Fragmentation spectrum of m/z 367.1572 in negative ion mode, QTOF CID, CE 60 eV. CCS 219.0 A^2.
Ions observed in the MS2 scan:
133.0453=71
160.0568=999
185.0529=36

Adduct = [M-H]-
Candidate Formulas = C20H21FN4O2 (-1.0 ppm), C10H22F2N10OS (-6.0 ppm), C14H25F5O5 (+6.1 ppm), C20H26F2O2S (+6.3 ppm), C10H24F4N6O2S (+7.4 ppm); 69 CHNOPSFCl formulas within 10 ppm
Formula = C20H21FN4O2
Fragments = 185.0529 C11H6FN2-, 160.0568 C10H7FN-
Smiles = O=C(NC1CC(Cn2ccnc2)CC1O)c1c[nH]cc1-c1ccc(F)cc1
Name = rac-4-(4-fluorophenyl)-N-[(1R,2R)-2-hydroxy-4-[(1H-imidazol-1-yl)methyl]cyclopentyl]-1H-pyrrole-3-carboxamide
